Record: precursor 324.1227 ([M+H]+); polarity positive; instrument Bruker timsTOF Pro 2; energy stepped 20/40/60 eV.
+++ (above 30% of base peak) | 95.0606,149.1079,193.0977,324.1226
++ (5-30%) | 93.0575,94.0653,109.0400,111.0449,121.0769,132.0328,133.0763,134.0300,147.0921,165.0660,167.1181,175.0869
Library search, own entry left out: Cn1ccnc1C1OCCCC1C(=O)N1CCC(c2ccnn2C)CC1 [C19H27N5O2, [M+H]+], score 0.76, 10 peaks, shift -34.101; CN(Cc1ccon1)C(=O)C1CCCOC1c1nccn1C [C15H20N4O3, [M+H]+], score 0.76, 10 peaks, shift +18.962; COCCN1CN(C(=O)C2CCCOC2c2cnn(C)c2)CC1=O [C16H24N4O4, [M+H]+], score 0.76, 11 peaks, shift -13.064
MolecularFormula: C14H18ClN5O2
Fragment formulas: 193.0977 C10H13N2O2+, 149.1079 C9H13N2+, 133.0763 C8H9N2+, 132.0328 C4H7ClN3+, 95.0606 C5H7N2+
What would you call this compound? (2R,3R)-N-(4-chloro-3-methyl-1H-pyrazol-5-yl)-2-(1-methyl-1H-pyrazol-5-yl)oxane-3-carboxamide
Which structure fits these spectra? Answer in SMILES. Cc1n[nH]c(NC(=O)C2CCCOC2c2ccnn2C)c1Cl
